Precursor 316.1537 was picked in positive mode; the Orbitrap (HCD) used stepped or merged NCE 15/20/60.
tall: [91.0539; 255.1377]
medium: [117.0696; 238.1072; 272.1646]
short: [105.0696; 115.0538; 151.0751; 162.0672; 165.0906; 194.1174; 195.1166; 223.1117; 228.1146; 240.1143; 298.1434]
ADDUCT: [M+H]+
FORMULA: C18H21NO4
SMILES: COc1ccc(CCNC(=O)OCc2ccccc2)cc1OC
